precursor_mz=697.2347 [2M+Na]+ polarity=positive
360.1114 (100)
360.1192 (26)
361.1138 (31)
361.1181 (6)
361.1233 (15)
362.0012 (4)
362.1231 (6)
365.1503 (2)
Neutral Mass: 337.1238
Formula: C16H17F2N3O3
Rdbe: 9
Instrument: Bruker timsTOF Pro 2
Collision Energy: 20 eV
Ccs: 242.8
